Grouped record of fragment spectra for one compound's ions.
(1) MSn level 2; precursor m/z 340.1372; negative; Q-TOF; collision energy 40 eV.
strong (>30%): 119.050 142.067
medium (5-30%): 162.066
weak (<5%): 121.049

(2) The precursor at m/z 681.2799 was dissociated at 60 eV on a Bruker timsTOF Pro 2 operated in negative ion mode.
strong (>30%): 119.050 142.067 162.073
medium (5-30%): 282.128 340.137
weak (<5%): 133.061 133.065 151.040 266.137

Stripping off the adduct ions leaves 341.1445 from 340.1372 as [M-H]-; 341.1436 from 681.2799 as [2M-H]-.
FORMULA: C17H21F2NO4
FRAGMENTS: from the [M-H]- precursor, 142.067 C10H8N-, 121.049 C5H7F2O-, 119.050 C8H7O-
SMILES: CC(NC(=O)C1CCC(F)(F)CC1)c1ccc(OCC(=O)O)cc1
